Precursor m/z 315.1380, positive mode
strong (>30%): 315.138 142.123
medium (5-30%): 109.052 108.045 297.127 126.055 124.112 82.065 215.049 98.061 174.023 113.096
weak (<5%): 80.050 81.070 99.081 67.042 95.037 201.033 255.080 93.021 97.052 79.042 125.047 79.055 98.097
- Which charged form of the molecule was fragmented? [M+H]+
- State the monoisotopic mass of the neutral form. 314.1300
- What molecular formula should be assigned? C14H22N2O4S
- SMILES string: COc1cncc(S(=O)(=O)N2CCC(O)CC(C)(C)C2)c1
- Name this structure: 1-[(5-methoxypyridin-3-yl)sulfonyl]-6,6-dimethylazepan-4-ol
- Instrument: Bruker timsTOF Pro 2
- CE: 20/40/60 eV combined
- CCS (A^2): 174.2
